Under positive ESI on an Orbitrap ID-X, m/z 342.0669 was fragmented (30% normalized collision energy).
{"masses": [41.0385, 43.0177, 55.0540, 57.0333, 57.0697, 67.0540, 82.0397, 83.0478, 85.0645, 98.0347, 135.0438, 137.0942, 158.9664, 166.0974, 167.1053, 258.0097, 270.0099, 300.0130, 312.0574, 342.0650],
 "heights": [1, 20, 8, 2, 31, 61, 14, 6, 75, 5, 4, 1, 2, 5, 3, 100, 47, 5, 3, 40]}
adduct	[M+H]+
formula	C14H16ClN3O3S
smiles	O=S(=O)(Nc1cnn(C2CCOCC2)c1)c1cccc(Cl)c1
